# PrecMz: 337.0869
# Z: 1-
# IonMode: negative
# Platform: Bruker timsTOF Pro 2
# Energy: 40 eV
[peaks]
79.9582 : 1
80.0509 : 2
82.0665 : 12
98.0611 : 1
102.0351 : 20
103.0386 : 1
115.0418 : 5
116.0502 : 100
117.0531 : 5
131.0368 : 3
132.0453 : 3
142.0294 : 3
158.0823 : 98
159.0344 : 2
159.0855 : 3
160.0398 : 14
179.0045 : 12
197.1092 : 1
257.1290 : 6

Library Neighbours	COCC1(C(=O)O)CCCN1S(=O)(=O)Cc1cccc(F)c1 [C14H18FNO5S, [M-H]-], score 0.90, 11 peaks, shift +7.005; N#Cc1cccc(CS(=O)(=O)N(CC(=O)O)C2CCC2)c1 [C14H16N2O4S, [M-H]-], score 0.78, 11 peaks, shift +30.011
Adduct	[M-H]-
Candidate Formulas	C15H18N2O5S (+1.6 ppm), C18H23ClS2 (+3.6 ppm), C12H17ClF2N4O3 (-4.6 ppm), C13H21ClFN2O3P (-6.1 ppm), C13H17F3N2O3S (+8.8 ppm); 96 CHNOPSFCl formulas within 10 ppm
Formula	C15H18N2O5S
Rdbe	8
Smiles	COCC1(C(=O)O)CCCN1S(=O)(=O)Cc1cccc(C#N)c1
